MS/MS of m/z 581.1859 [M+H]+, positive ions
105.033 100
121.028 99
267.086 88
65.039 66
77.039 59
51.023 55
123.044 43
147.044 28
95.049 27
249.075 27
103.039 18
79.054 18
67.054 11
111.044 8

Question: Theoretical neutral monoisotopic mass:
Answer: 580.1792
Question: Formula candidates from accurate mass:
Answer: C22H37N4O8PS2 (-0.7 ppm), C27H32O14 (-1.0 ppm), C25H38Cl2F4O4S (-3.1 ppm), C21H34F2O16 (-4.9 ppm); 379 CHNOPSFCl formulas within 5 ppm
Question: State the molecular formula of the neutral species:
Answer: C27H32O14
Question: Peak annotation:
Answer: 267.086 C13H15O6+, 121.028 C7H5O2+, 105.033 C7H5O+
Question: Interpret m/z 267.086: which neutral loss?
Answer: C14H18O8
Question: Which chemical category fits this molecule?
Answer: Organic oxygen compounds > Organooxygen compounds > Carbohydrates and carbohydrate conjugates
Question: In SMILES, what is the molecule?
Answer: O=C(OCC1OC(Oc2ccc(O)cc2COC(=O)C2(O)C(O)CCC(O)C2O)C(O)C(O)C1O)c1ccccc1
Question: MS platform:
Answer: Orbitrap ID-X, MSn scans merged into one pseudo-MS2
Question: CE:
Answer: merged NCE 20/30/40/60
